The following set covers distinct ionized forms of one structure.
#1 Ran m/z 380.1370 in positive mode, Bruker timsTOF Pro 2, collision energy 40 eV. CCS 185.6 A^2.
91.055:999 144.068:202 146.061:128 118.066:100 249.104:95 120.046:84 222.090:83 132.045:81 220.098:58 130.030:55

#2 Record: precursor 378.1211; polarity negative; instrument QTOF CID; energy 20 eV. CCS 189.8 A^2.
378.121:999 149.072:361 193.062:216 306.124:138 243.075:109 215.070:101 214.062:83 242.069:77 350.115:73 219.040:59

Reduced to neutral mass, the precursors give 379.1297 from 380.1370 as [M+H]+; 379.1284 from 378.1211 as [M-H]-.
1. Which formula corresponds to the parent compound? C19H17N5O4
2. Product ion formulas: from the [M+H]+ precursor, 146.061 C9H8NO+, 132.045 C8H6NO+, 120.046 C7H6NO+, 118.066 C8H8N+, 91.055 C7H7+
3. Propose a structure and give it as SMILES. O=C(O)CNC(=O)c1ccc(NC(=O)c2cn(Cc3ccccc3)nn2)cc1
